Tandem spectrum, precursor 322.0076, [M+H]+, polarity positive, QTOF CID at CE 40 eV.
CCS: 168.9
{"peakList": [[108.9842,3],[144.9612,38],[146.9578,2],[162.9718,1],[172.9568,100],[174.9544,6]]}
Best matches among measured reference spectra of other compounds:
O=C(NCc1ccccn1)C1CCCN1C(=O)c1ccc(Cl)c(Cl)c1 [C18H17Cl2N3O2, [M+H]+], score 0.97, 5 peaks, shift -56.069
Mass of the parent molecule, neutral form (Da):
320.9993
Which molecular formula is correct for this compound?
C12H13Cl2NO3S
Which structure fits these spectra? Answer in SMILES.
CS(=O)(=O)C1CCN(C(=O)c2cc(Cl)cc(Cl)c2)C1
